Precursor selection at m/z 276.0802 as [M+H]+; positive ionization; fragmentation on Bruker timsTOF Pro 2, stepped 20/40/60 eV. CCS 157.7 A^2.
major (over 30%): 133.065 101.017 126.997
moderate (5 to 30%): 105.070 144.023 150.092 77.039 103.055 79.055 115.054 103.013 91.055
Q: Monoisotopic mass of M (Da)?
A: 275.0728
Q: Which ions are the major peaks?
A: 150.092 C9H12NO+; 144.023 C4H6N3OS+; 133.065 C9H9O+; 126.997 C4H3N2OS+; 105.070 C8H9+; 103.055 C8H7+; 101.017 C3H5N2S+; 77.039 C6H5+
Q: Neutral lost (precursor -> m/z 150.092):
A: C4H2N2OS
Q: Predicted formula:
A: C13H13N3O2S
Q: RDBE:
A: 9
Q: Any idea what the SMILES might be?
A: O=C(Nc1nccs1)NC1c2ccccc2CC1O
